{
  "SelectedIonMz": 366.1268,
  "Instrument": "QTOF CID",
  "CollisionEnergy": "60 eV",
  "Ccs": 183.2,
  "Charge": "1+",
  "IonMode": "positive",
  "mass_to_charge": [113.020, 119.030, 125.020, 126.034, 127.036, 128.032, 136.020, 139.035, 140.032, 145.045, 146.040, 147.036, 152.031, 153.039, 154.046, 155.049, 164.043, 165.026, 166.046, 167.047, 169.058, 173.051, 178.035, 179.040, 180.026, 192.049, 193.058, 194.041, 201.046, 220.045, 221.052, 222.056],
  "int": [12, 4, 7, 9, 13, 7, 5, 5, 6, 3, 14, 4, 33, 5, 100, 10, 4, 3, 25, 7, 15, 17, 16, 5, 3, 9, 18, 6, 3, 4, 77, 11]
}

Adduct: [M+H]+
Neutral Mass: 365.1187
Formula: C17H17F2N3O4
Groups: ester; amide; alcohol; methoxy; benzene ring; pyrrolidine; pyrazole
Smiles: O=C(c1cnn(-c2ccc(F)cc2F)c1C)N1CC(O)CC1C(=O)OC
